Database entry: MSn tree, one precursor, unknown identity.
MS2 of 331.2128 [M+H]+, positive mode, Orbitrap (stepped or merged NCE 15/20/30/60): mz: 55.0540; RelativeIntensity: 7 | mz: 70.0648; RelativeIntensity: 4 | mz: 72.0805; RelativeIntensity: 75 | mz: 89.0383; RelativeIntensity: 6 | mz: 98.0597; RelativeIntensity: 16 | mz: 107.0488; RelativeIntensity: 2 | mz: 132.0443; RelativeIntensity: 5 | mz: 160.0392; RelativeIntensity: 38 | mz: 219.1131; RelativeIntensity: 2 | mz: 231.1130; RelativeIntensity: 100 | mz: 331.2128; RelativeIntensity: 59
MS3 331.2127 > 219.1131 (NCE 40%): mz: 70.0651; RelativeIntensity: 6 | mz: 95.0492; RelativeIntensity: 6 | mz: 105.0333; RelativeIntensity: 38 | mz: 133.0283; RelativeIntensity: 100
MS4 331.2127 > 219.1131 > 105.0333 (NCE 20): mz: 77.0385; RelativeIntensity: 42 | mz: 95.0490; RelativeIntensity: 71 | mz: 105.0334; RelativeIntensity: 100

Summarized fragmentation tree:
C18H27N4O2+ -(C6H12N2)-> C12H15N2O2+ -(C5H10N2O)-> C7H5O+
Question: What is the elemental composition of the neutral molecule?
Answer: C18H26N4O2
Question: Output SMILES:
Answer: CN1CCN(C(=O)c2ccc(CNC(=O)N3CCCC3)cc2)CC1
